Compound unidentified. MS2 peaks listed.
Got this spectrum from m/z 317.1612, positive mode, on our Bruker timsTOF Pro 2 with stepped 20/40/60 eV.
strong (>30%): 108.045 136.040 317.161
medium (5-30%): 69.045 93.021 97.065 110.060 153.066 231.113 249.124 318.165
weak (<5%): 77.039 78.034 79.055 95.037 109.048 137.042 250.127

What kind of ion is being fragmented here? [M+H]+
Which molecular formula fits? C16H20N4O3
Structure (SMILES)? C1(NC(=O)c2cncc(OC)c2)CC(Cn2ccnc2)CC1O
